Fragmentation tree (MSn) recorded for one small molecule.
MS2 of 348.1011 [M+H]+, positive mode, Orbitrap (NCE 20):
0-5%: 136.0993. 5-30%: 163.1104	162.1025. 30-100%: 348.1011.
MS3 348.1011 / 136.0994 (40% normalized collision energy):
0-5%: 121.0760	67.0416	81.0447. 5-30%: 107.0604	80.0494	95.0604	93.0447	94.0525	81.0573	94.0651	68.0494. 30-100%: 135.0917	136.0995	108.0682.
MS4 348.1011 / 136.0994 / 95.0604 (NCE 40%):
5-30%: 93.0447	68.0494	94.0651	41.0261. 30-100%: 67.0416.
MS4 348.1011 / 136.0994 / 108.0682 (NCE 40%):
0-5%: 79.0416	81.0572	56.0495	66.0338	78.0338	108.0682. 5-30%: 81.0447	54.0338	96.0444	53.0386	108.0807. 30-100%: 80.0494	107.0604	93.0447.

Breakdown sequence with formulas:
C16H18N3O4S+, minus C8H6NO4S gives C8H12N2+, minus C3H5 gives C5H7N2+
C16H18N3O4S+, minus C8H6NO4S gives C8H12N2+, minus C2H4 gives C6H8N2+
Top-ranked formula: C16H17N3O4S
Putative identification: N-[6-(pyrrolidin-1-yl)pyridin-3-yl]-1,3-dioxaindane-4-sulfonamide
Enter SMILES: O=S(=O)(Nc1ccc(N2CCCC2)nc1)c1cccc2c1OCO2
